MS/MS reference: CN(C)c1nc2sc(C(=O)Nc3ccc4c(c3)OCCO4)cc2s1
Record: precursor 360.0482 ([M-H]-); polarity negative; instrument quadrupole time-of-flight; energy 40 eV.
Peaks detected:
30-100%: m/z 94.984, 183.006
5-30%: m/z 167.982
